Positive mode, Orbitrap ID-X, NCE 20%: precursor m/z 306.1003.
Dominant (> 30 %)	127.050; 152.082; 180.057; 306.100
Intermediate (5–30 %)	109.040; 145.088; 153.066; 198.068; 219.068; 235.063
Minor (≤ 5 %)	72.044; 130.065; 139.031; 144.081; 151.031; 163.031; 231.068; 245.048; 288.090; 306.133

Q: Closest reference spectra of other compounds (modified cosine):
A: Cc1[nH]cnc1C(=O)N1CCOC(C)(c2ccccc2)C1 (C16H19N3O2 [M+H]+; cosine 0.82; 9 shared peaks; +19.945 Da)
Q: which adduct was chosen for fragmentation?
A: [M+H]+
Q: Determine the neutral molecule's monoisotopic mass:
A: 305.0931
Q: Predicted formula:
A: C15H16ClN3O2
Q: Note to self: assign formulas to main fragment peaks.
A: 198.068 C10H13ClNO+, 180.057 C10H11ClN+, 152.082 C7H10N3O+
Q: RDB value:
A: 9
Q: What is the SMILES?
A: N1(C(=O)c2cc(C)[nH]n2)CCOC(c2ccc(Cl)cc2)C1
